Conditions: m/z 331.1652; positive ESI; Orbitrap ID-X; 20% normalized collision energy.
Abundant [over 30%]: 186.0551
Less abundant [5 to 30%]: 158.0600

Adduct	[M+H]+
Formula	C18H22N2O4
Precursor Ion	C18H23N2O4+
Smiles	CCC(CC)(NC(=O)Cn1ccc2ccccc2c1=O)C(=O)OC
